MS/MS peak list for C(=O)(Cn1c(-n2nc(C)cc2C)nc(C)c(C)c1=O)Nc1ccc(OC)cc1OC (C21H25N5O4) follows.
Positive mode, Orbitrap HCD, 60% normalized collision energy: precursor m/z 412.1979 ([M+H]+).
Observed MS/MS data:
79.0540 3; 97.0758 16; 109.0758 100; 123.0551 14; 124.0755 3; 134.0597 3; 135.0676 4; 148.0391 13; 151.0626 9; 151.0753 3; 160.0867 10; 162.0549 8; 163.0626 33; 164.0342 3; 166.0861 5; 179.0577 6; 201.1134 3; 219.1241 32; 231.1242 8
